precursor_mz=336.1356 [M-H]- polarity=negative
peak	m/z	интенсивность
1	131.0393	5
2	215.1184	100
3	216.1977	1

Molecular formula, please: C19H19N3O3. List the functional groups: amide, lactam, benzene ring, pyridine, piperidine. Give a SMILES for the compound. O=C1Nc2ccccc2C1C1CCN(C(=O)c2cccnc2O)CC1. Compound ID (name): 3-[1-(2-hydroxypyridine-3-carbonyl)piperidin-4-yl]-2,3-dihydro-1H-indol-2-one. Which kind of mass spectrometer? Bruker timsTOF Pro 2. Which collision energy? 40 eV. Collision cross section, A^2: 199.9.
